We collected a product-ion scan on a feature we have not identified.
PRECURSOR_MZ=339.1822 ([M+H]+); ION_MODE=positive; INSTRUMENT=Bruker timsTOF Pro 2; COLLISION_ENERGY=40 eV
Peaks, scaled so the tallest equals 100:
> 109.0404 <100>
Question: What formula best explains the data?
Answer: C19H22N4O2
Question: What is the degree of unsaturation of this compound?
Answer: 11
Question: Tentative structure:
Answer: Cn1cnc(C(=O)N2CC(CCN3CCCC3=O)c3ccccc32)c1
